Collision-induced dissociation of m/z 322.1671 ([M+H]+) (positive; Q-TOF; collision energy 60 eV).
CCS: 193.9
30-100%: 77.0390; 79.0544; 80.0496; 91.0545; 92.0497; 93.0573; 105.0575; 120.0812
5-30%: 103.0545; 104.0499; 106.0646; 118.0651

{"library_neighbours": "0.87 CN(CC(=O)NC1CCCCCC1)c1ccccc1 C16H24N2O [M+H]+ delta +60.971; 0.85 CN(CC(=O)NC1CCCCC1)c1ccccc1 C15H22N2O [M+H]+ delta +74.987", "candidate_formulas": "C18H19N5O (+2.7 ppm), C14H24FNO6 (+3.3 ppm), C12H21F2N5O3 (-4.4 ppm), C10H23N7O3S (+4.7 ppm), C15H29ClNO2P (-8.2 ppm); 25 CHNOPSFCl formulas within 10 ppm", "formula": "C18H19N5O", "diagnostic_ions": "77.0390 = phenyl", "name": "3-(dimethylamino)-N-{1-[(pyridin-4-yl)methyl]-1H-pyrazol-4-yl}benzamide", "smiles": "CN(C)c1cccc(C(=O)Nc2cnn(Cc3ccncc3)c2)c1"}
